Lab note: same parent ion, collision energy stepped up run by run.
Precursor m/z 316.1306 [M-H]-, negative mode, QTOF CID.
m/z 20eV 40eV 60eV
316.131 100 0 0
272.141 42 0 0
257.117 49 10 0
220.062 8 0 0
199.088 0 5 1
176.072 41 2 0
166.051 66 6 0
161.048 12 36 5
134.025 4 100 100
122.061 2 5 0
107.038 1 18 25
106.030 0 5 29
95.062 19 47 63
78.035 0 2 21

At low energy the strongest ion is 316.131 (C16H18N3O4-), but at high energy 134.025 (C7H4NO2-) outgrows it.
Question: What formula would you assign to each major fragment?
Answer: 272.141 C15H18N3O2-, 176.072 C10H10NO2-, 166.051 C8H8NO3-, 161.048 C9H7NO2-, 134.025 C7H4NO2-, 107.038 C6H5NO-, 106.030 C6H4NO-, 95.062 C5H7N2-
Question: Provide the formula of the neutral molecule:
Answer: C16H19N3O4
Question: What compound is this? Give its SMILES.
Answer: O=C(CCn1nc(C)cc1C)Nc1ccc(OC)cc1C(=O)O
